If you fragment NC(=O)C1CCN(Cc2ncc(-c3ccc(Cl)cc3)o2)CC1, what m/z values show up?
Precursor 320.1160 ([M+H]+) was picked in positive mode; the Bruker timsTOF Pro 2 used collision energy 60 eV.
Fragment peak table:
strong (>30%): 141.103 [C7H13N2O+] 137.016 112.076 [C6H10NO+] 102.047 101.039 98.060 [C5H8NO+] 96.081 [C6H10N+]
CCS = 180.2
